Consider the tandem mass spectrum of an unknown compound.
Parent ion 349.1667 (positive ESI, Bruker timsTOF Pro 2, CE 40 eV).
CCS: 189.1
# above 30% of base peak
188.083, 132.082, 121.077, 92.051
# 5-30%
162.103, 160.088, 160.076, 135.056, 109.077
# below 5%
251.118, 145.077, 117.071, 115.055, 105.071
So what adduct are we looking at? [M+H]+
Give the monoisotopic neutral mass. 348.1586
Which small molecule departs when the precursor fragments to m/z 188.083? C10H11NO
Which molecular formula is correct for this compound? C20H20N4O2
Groups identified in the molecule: amide; nitrile; benzene ring; pyridine
Propose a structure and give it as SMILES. O=C(C(=O)Nc1ccc2c(c1)CCC2)N(CCC#N)Cc1ccccn1
